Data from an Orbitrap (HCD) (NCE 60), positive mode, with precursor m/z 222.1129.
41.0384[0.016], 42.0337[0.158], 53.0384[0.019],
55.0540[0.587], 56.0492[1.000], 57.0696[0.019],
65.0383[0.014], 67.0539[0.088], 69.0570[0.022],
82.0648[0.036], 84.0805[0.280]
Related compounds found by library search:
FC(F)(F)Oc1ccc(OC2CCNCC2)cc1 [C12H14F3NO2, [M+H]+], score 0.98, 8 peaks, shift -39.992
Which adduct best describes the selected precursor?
[M+H]+
Neutral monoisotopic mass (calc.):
221.1052
Candidate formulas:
C12H15NO3 (+1.9 ppm), C10H17F2NS (+2.9 ppm), C9H16FNO4 (-3.2 ppm)
Based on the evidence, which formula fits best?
C12H15NO3
What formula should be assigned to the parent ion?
C12H16NO3+
Contained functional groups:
carboxylic acid, secondary amine, benzene ring, piperidine
What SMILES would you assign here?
O=C(O)c1ccc(OC2CCNCC2)cc1
So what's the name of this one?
4-(4-piperidinyloxy)benzoic acid
